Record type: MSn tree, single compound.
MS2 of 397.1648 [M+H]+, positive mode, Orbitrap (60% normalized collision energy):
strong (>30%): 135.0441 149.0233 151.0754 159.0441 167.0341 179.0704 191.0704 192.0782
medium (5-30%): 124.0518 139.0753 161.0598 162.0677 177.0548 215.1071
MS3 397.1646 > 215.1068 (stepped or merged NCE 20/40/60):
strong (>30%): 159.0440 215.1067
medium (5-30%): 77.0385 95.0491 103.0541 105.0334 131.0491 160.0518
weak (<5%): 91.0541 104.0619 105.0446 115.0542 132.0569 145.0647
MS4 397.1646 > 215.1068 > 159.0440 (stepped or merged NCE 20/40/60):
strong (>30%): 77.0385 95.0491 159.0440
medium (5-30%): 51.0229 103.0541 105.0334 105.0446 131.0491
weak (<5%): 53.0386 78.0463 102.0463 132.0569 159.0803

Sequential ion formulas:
C23H25O6+ -(C9H10O4)-> C14H15O2+ -(C4H8)-> C10H7O2+
{"formula": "C23H24O6", "class": "Phenylpropanoids and polyketides / Isoflavonoids", "smiles": "COc1cc2c(cc1OC)C1C(=O)c3ccc4c(c3OC1CO2)CC(C(C)C)O4", "name": "Dihydrorotenone"}
